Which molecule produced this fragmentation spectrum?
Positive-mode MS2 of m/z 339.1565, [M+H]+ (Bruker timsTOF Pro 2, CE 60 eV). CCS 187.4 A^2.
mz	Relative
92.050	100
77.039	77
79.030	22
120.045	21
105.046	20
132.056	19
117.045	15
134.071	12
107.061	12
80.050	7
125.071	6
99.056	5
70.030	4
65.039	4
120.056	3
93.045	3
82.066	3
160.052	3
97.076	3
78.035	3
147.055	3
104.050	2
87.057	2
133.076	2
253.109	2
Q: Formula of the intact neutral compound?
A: C17H18N6O2
Q: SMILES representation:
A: c1(N2CC(N3CCNC3=O)C2)ccc(C(=O)Nc2ccccc2)nn1
Q: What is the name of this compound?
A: 6-[3-(2-oxoimidazolidin-1-yl)azetidin-1-yl]-N-phenylpyridazine-3-carboxamide
